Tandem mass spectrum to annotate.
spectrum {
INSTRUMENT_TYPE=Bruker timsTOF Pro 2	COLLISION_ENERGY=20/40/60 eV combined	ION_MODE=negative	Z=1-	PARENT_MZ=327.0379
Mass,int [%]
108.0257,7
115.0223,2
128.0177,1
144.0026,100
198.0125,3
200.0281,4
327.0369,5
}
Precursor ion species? [M-H]-
Monoisotopic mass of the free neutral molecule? 328.0449
Molecular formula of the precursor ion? C14H13ClFN2O2S-
Interpreted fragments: 200.0281 C9H8ClFNO-; 198.0125 C9H6ClFNO-; 144.0026 C6H4ClFN-; 108.0257 C6H3FN-
Can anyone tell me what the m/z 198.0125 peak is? C9H6ClFNO-
Assign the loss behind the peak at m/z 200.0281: C5H5NOS
Elemental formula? C14H14ClFN2O2S
What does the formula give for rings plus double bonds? 8
Which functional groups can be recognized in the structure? amide; thioether; benzene ring; aryl fluoride; aryl chloride
Putative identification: N-(2-chloro-4-fluorophenyl)-2-{[(3-methyl-1,2-oxazol-5-yl)methyl]sulfanyl}propanamide
Please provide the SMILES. Cc1cc(CSC(C)C(=O)Nc2ccc(F)cc2Cl)on1
